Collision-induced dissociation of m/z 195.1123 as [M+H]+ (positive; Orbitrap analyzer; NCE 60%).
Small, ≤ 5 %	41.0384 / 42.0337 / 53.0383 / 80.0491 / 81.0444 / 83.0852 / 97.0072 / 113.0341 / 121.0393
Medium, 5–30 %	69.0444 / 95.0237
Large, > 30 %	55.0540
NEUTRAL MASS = 194.1055
PRECURSOR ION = C10H15N2O2+
FORMULA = C10H14N2O2
GROUPS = carboxylic acid; pyrazole
SMILES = C1(c2[nH]ncc2C(=O)O)CCCCC1
